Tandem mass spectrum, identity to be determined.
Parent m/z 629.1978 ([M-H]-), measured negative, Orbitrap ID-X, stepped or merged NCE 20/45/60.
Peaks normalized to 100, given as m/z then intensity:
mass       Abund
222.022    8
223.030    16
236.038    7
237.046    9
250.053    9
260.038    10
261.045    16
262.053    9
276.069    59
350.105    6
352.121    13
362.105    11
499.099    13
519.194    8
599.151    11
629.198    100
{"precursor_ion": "C31H37N2O8S2-", "fragments": "599.151 C29H31N2O8S2-, 499.099 C24H23N2O6S2-, 276.069 C14H14NO3S-", "formula": "C31H38N2O8S2", "groups": "carboxylic acid, aniline nitrogen, sulfonic acid, benzene ring", "smiles": "CCN1C(=CC=CC2=[N+](CCCCCC(=O)O)c3ccc(S(=O)(=O)O)cc3C2(C)C)C(C)(C)c2cc(S(=O)(=O)[O-])ccc21"}
